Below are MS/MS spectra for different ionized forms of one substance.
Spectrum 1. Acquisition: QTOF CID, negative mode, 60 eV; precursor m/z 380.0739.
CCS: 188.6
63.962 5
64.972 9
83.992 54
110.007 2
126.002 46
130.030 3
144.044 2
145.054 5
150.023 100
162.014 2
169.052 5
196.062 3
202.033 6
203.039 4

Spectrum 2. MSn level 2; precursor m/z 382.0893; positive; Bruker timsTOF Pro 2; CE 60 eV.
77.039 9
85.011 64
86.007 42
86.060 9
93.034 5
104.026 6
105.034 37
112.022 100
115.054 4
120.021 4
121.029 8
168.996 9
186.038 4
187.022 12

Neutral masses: 381.0812 from 380.0739 as [M-H]-; 381.0820 from 382.0893 as [M+H]+.
- Formula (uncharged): C16H19N3O4S2
- For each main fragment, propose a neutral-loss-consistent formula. from the [M+H]+ precursor, 112.022 C5H6NS+; 105.034 C7H5O+; 86.060 C4H8NO+; 86.007 C3H4NS+; 77.039 C6H5+
- 2D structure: c1cc(C(=O)NC(C)c2cncs2)cc(S(=O)(=O)N2CCOCC2)c1
